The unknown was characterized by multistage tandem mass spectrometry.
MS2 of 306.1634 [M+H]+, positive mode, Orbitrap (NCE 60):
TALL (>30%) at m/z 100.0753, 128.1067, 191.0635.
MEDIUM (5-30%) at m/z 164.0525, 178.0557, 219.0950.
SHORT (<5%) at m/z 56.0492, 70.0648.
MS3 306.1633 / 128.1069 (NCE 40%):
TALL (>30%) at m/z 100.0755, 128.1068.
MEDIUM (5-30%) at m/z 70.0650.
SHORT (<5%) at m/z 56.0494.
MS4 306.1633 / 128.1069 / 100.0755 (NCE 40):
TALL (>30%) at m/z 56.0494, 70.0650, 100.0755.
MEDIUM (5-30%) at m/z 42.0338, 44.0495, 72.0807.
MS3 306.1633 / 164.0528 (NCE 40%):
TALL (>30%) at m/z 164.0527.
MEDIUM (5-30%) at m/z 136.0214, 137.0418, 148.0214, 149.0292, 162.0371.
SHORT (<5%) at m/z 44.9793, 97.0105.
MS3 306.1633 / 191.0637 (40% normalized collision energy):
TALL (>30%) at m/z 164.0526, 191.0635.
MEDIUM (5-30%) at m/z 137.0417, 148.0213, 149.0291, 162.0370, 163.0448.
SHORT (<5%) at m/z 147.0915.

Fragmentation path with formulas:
C16H24N3OS+, minus C9H10N2S gives C7H14NO+, minus C2H4 gives C5H10NO+
C16H24N3OS+, minus C7H14N2O gives C9H10NS+
C16H24N3OS+, minus C6H13NO gives C10H11N2S+
formula: C16H23N3OS
smiles: Cc1ccc2sc(NCCCN3CCOCC3)nc2c1C
